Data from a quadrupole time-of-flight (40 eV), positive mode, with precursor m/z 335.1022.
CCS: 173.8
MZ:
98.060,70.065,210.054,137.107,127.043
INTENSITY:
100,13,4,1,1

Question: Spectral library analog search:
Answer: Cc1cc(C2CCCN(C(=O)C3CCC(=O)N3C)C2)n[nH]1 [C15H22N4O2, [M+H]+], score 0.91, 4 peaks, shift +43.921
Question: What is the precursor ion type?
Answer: [M+H]+
Question: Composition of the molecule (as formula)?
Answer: C14H14F4N2O3
Question: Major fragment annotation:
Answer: 210.054 C8H8F4NO+; 98.060 C5H8NO+; 70.065 C4H8N+
Question: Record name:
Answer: (2R)-N-[4-fluoro-2-(2,2,2-trifluoroethoxy)phenyl]-6-oxopiperidine-2-carboxamide
Question: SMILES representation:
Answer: O=C1CCCC(C(=O)Nc2ccc(F)cc2OCC(F)(F)F)N1
